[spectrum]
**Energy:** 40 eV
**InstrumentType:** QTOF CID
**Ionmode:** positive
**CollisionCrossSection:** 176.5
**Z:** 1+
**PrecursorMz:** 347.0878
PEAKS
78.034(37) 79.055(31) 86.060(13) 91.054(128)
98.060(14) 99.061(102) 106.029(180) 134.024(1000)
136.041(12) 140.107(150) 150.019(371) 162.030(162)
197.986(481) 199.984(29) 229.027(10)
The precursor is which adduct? [M+H]+. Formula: C14H16F2N2O4S. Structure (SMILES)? CN(C1CCC(F)(F)CC1)S(=O)(=O)c1ccc2[nH]c(=O)oc2c1.
